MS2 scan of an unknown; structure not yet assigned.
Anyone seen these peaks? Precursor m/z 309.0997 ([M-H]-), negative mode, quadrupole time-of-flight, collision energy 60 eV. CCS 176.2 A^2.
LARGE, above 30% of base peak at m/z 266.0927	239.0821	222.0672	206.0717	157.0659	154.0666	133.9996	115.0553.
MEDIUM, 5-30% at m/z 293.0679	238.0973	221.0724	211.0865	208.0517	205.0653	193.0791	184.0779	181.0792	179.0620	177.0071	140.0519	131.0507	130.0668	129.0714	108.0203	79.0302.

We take [M-H]-, so the intact neutral weighs 309.0997 + 1.0073 = 310.1070 Da.
Tolerance 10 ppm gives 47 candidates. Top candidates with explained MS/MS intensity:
C8H16ClFN8O2 +0.3 ppm, 89%
C16H14N4O3 +1.2 ppm, 100%
C14H19N2O4P -4.1 ppm, 88%
C10H15N8O2P +4.6 ppm, 100%
C9H11FN10O2 +6.2 ppm, 99%
Result: C16H14N4O3 (+1.2 ppm, RDBE 12). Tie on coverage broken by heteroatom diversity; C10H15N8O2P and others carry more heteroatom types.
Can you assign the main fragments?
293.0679 C15H9N4O3-, loss of CH4
177.0071 C6HN4O3-, loss of C10H12
115.0553 C9H7-, loss of C7H6N4O3
For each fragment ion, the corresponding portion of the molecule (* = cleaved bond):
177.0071 *c1nc2c(=O)[nH]c(=O)n(*)c2nc1O
115.0553 *C=Cc1ccccc1C
Taken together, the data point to Cc1ccccc1C=Cc1nc2c(=O)[nH]c(=O)n(C)c2nc1O (C16H14N4O3).
